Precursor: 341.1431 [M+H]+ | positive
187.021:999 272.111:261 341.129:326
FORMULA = C18H20N4OS
SMILES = CC(C)C(Cn1nccn1)NC(=O)c1ccc(-c2ccsc2)cc1
INSTRUMENT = Orbitrap ID-X
COLLISION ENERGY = NCE 20%
